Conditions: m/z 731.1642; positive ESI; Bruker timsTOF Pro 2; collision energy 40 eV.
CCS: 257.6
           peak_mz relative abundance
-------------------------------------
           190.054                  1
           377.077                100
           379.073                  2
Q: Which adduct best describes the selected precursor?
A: [2M+Na]+
Q: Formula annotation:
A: C16H19FN2O2S2
